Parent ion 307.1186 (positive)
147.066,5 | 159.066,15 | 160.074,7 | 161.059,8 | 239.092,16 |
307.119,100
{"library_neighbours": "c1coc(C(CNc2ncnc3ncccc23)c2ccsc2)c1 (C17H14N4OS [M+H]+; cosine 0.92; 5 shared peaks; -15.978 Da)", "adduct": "[M+H]+", "candidate_formulas": "C17H14N4O2 (-1.2 ppm), C8H16FN8O2P (-1.5 ppm), C10H11FN10O (+3.9 ppm); 25 CHNOPSFCl formulas within 5 ppm", "formula": "C17H14N4O2", "precursor_ion": "C17H15N4O2+", "smiles": "c1coc(C(CNc2ncnc3cnccc23)c2ccco2)c1", "instrument": "Orbitrap ID-X", "collision_energy": "20% (normalized)"}
